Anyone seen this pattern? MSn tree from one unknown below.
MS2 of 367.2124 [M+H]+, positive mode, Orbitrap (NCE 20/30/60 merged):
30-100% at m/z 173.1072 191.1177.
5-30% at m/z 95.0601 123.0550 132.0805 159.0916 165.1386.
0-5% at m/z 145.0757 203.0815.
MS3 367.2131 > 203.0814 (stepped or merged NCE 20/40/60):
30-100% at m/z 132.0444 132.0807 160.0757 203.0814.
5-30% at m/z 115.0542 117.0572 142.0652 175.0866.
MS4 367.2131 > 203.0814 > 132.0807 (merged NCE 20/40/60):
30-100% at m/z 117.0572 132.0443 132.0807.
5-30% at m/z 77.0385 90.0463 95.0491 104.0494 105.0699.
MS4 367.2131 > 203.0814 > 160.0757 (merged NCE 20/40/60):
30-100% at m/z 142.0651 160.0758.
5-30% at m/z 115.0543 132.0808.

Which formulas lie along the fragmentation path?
C21H27N4O2+ -(C10H16N2)-> C11H11N2O2+ -(C2HNO2)-> C9H10N+
C21H27N4O2+ -(C10H16N2)-> C11H11N2O2+ -(CHNO)-> C10H10NO+
Chemical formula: C21H26N4O2
Proposed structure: Cn1cc(C(=O)NCCC2C(=O)Nc3ccccc32)c(C2CCCCC2)n1
